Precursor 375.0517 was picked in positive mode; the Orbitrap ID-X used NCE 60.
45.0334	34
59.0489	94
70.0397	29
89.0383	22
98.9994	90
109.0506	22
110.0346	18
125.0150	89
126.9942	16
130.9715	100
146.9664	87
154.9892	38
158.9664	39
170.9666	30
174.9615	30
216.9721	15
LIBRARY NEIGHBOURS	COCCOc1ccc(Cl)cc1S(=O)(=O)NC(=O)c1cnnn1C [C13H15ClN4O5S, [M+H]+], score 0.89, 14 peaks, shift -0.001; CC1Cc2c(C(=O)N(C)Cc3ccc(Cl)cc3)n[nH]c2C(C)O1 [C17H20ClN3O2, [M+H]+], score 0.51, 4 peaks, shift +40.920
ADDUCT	[M+H]+
FORMULA	C13H15ClN4O5S
PRECURSOR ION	C13H16ClN4O5S+
FRAGMENTS	130.9715 C5H4ClS+; 98.9994 C5H4Cl+; 59.0489 C3H7O+
DIAGNOSTIC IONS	125.0150 = chlorobenzyl
SMILES	COCCOc1ccc(Cl)cc1S(=O)(=O)NC(=O)Cn1cncn1
